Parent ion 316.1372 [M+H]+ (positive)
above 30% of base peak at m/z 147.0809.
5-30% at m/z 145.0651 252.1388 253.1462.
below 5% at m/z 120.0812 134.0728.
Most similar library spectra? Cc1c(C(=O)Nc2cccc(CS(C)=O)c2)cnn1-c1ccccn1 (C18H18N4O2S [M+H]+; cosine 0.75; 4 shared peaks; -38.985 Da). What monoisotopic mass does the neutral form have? 315.1293. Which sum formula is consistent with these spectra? C18H21NO2S. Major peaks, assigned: 253.1462 C17H19NO+, 252.1388 C17H18NO+, 147.0809 C10H11O+, 145.0651 C10H9O+, 120.0812 C8H10N+. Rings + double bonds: 9. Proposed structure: c1cc(CS(C)=O)cc(NCCc2ccc3c(c2)CCO3)c1. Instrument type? Bruker timsTOF Pro 2. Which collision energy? 20 eV. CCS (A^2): 175.8.
